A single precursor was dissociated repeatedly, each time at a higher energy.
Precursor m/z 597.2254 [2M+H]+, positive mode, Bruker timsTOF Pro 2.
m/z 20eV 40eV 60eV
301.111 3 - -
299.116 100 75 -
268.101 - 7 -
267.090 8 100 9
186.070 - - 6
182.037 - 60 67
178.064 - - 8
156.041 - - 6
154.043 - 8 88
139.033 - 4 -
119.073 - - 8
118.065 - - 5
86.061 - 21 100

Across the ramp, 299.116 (C14H20ClN2O3+) is the base peak at the low end and 86.061 (C4H8NO+) at the high end.
What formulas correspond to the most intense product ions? 299.116 C14H20ClN2O3+, 267.090 C13H16ClN2O2+, 182.037 C9H9ClNO+, 154.043 C8H9ClN+, 86.061 C4H8NO+. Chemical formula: C14H19ClN2O3. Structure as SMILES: COC(CNC(=O)C1COCCN1)c1ccccc1Cl.
